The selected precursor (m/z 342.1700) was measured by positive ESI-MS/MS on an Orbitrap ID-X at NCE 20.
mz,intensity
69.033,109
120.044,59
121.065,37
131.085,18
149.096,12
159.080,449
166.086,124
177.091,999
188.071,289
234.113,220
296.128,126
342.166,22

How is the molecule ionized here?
[M+H]+
Monoisotopic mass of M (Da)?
341.1627
State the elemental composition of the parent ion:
C20H24NO4+
What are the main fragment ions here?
296.128 C18H18NO3+, 234.113 C13H16NO3+, 188.071 C11H10NO2+, 177.091 C11H13O2+, 159.080 C11H11O+
Annotation, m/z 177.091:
C11H13O2+
Which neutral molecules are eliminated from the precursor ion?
C2H6O (ethanol) to 296.128
Give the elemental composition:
C20H23NO4
Q: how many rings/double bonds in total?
10
Which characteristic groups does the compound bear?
ester; amide; benzene ring
What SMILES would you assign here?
CCOC(=O)c1ccccc1NC(=O)CCCOc1ccccc1C
Q: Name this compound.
ethyl 2-{[4-(2-methylphenoxy)butanoyl]amino}benzoate
